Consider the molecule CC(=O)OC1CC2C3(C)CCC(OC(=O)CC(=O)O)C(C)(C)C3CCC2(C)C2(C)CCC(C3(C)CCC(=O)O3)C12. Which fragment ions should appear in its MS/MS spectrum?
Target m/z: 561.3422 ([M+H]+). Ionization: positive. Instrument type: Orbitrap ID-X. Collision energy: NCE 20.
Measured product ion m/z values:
strong (>30%): 397.3106 [C27H41O2+]
medium (5-30%): 109.1011 [C8H13+] 187.1483 [C14H19+] 189.1640 [C14H21+] 191.1795 [C14H23+] 201.1638 [C15H21+] 207.1384 [C13H19O2+] 287.2016 [C19H27O2+] 301.2166 [C20H29O2+]
weak (<5%): 95.0855 [C7H11+] 121.1011 [C9H13+] 159.1169 [C12H15+] 203.1795 [C15H23+] 209.1537 [C13H21O2+] 313.2162 [C21H29O2+]
